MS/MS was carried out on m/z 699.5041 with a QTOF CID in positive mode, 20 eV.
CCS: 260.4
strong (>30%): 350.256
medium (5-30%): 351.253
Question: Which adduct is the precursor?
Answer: [2M+H]+
Question: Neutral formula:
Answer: C18H31N5O2
Question: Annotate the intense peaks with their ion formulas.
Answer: 350.256 C18H32N5O2+
Question: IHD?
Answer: 6
